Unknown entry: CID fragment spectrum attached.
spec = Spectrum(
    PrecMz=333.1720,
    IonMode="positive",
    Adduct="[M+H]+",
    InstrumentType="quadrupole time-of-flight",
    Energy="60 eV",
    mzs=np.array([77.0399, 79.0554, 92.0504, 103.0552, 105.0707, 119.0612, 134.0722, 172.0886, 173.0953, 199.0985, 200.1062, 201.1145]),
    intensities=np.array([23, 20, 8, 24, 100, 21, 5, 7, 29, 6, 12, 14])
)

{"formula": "C20H20N4O", "smiles": "c1cccc(C(C)C(=O)Nc2cccc(-c3nc(C4CC4)n[nH]3)c2)c1", "name": "(2R)-N-[3-(3-cyclopropyl-1H-1,2,4-triazol-5-yl)phenyl]-2-phenylpropanamide"}
